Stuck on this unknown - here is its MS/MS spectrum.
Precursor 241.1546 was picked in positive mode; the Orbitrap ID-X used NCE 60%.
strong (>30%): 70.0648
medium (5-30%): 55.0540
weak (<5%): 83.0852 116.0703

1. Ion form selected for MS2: [M+H]+
2. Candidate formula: C12H20N2O3
3. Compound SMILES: O=C(O)C1CCCN1C(=O)NC1CCCCC1
